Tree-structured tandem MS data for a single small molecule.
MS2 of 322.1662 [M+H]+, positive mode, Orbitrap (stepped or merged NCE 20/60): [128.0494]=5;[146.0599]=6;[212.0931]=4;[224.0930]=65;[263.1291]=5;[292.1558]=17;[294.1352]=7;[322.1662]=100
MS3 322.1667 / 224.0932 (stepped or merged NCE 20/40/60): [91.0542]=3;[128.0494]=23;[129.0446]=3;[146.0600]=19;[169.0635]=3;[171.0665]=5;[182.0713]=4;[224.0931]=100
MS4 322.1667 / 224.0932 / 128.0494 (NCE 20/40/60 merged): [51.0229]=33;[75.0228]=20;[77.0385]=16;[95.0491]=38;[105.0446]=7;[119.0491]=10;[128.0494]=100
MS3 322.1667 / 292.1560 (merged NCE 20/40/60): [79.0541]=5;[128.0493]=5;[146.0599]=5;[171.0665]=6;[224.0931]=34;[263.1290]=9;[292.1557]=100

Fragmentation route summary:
C18H20N5O+, minus C6H10O gives C12H10N5+
C18H20N5O+, minus CH2O gives C17H18N5+
Question: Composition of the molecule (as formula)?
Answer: C18H19N5O
Question: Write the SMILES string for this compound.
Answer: c1ccc(-c2cc(N3CCC4(CCO4)CC3)n3ncnc3n2)cc1
